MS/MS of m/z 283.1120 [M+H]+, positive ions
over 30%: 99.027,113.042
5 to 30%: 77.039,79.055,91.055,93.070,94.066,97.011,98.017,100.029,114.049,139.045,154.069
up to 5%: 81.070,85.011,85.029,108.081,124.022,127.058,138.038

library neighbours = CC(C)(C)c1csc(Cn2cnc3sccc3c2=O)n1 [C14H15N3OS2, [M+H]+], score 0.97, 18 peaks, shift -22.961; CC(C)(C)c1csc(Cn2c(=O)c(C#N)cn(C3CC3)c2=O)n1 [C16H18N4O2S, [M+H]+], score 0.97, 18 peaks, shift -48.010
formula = C13H18N2O3S
fragments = 154.069 C8H12NS+, 139.045 C7H9NS+, 138.038 C7H8NS+, 124.022 C6H6NS+
smiles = CC(C)(C)c1csc(CNC(=O)C2CC2C(=O)O)n1
name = 2-{[(4-tert-butyl-1,3-thiazol-2-yl)methyl]carbamoyl}cyclopropane-1-carboxylic acid
instrument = Bruker timsTOF Pro 2
collision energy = 60 eV
